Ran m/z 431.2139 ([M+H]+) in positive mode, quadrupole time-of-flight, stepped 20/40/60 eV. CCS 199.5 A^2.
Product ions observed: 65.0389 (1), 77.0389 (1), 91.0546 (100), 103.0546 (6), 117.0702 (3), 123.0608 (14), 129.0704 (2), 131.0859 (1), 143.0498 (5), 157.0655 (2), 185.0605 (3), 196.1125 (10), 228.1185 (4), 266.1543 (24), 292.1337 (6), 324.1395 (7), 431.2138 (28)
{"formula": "C27H27FN2O2", "smiles": "c1cc(F)ccc1CCNC(=O)C1CCC(=O)N(Cc2ccccc2)C1c1ccccc1", "name": "1-benzyl-N-[2-(4-fluorophenyl)ethyl]-6-oxo-2-phenylpiperidine-3-carboxamide"}
